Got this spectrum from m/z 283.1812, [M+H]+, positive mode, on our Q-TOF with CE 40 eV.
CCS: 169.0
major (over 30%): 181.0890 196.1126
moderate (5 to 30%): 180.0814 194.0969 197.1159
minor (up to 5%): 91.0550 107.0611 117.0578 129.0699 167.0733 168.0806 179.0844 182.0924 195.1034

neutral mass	282.1732
candidate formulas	C18H22N2O (+2.5 ppm), C17H27ClO (-4.0 ppm), C13H22F4N2 (+7.1 ppm), C14H28ClFO2 (-8.0 ppm), C15H26N2OS (-9.4 ppm); 14 CHNOPSFCl formulas within 10 ppm
formula	C18H22N2O
fragments	196.1126 C14H14N+, 181.0890 C13H11N+, 180.0814 C13H10N+
smiles	CCCC(=O)NC(Cc1ccc(C)cc1)c1ccccn1
